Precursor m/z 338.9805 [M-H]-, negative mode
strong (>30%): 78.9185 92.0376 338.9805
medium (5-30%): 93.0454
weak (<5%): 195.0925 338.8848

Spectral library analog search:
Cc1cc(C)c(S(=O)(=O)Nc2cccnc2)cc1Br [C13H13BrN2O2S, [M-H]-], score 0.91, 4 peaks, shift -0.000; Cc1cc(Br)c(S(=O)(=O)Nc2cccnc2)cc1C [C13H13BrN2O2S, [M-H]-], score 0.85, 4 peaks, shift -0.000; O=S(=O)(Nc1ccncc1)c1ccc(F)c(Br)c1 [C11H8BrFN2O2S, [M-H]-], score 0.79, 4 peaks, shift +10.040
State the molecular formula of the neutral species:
C13H13BrN2O2S
Precursor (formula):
C13H12BrN2O2S-
Peak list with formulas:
93.0454 C5H5N2-; 92.0376 C5H4N2-; 78.9185 Br-
Diagnostic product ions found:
78.9185 = bromide
Structure, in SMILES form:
O=S(=O)(Nc1ccncc1)c1cc(C)c(C)cc1Br
Title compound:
2-bromo-4,5-dimethyl-N-(4-pyridinyl)benzenesulfonamide
Which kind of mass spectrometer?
Orbitrap ID-X
Energy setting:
NCE 20/60 merged
